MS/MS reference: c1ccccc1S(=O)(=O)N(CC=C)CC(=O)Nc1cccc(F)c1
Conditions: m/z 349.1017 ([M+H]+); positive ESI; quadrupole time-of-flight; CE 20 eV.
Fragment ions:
Peak m/z  Intensity [%]  Ion
68.0493  3  C4H6N+
70.0651  5  C4H8N+
141.0009  15  C6H5O2S+
152.0873  5
170.0275  7  C7H8NO2S+
210.0587  100  C10H12NO2S+
212.0552  5
349.1019  3  C17H18FN2O3S+
CCS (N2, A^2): 178.2
